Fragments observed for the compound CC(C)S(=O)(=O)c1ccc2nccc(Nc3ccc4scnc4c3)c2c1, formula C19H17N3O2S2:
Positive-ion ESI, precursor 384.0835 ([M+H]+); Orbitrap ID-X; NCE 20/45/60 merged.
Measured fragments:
M/Z  Abundance  label
384.0852  50  C19H18N3O2S2+
342.0371  35  C16H12N3O2S2+
309.0574  8
278.0753  3  C16H12N3S+
277.0674  100
276.0598  16  C16H10N3S+
